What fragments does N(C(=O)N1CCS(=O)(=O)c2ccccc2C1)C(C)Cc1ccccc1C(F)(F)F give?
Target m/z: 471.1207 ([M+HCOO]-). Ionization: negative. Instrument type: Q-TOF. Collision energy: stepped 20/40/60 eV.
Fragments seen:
196.0442|100 C9H10NO2S-,
425.1154|95 C20H20F3N2O3S-,
132.0816|40 C9H10N-,
361.1525|10 C20H20F3N2O-,
159.0425|6,
130.0658|4 C9H8N-,
239.0491|2 C10H11N2O3S-
Collision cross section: 194.4
